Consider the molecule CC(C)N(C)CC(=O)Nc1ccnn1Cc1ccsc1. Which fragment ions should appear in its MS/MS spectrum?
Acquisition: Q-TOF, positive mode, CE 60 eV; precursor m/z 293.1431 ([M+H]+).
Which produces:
97.011   100; 86.097   10; 96.056   6
Ion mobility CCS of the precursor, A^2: 162.7
